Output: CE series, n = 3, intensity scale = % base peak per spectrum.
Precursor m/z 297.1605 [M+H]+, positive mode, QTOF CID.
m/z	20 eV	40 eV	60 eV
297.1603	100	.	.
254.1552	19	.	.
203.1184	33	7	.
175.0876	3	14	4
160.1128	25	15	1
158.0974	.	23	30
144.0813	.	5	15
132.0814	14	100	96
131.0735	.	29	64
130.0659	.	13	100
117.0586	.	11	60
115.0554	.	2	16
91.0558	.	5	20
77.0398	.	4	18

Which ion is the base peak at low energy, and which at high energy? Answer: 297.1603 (C18H21N2O2+) and 130.0659 (C9H8N+), respectively.
Fragments	254.1552 C17H20NO+, 203.1184 C12H15N2O+, 175.0876 C10H11N2O+, 160.1128 C11H14N+, 158.0974 C11H12N+, 144.0813 C10H10N+, 132.0814 C9H10N+, 131.0735 C9H9N+
Formula	C18H20N2O2
Smiles	C(N)(=O)c1cccc2c1CCCN2CCOc1ccccc1
Name	1-(2-phenoxyethyl)-1,2,3,4-tetrahydroquinoline-5-carboxamide
